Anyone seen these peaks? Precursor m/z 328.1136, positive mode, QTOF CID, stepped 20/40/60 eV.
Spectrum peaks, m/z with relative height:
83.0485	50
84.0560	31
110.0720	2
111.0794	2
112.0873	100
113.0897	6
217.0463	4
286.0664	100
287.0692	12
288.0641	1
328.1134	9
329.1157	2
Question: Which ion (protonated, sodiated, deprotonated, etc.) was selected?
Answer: [M+H]+
Question: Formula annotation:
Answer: C14H18FN3O3S
Question: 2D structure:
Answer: CCn1nccc1NS(=O)(=O)c1cc(F)ccc1OC(C)C
